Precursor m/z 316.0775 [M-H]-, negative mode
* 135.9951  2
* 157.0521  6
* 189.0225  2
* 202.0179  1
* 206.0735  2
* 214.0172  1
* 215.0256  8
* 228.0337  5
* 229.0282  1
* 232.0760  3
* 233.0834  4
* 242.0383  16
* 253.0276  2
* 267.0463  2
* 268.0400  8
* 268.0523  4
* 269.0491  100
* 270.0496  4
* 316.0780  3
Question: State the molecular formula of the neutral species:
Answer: C15H13ClFN5
Question: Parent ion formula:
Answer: C15H12ClFN5-
Question: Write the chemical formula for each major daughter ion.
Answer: 269.0491 C13H8ClN5-, 268.0523 C14H9ClN4-, 268.0400 C13H7ClN5-, 233.0834 C14H9N4-, 157.0521 C8H5N4-
Question: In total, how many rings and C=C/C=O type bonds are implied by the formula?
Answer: 11
Question: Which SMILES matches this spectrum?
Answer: FCCn1cc(Nc2ccnc(-c3cccc(Cl)c3)n2)cn1
Question: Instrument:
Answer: Bruker timsTOF Pro 2
Question: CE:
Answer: 40 eV
Question: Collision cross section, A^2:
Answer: 171.7
